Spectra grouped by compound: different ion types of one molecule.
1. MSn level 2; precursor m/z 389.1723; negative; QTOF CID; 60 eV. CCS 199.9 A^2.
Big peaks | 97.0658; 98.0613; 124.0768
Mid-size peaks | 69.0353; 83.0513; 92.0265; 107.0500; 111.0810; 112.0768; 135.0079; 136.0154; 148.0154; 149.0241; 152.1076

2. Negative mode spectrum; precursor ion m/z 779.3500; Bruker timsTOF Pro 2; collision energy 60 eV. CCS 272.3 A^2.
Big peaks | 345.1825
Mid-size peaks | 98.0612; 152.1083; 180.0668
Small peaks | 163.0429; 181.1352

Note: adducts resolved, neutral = 390.1796 from 389.1723 as [M-H]-, 390.1786 from 779.3500 as [2M-H]-.
Identify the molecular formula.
C20H26N2O6
What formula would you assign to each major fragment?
from the [M-H]- precursor, 152.1076 C9H14NO-, 124.0768 C7H10NO-, 98.0613 C5H8NO-, 97.0658 C6H9O-, 92.0265 C6H4O-
Translate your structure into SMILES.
COc1ccc(C(=O)N2CCC(NC(=O)C3(C(=O)O)CCC3)CC2)c(OC)c1
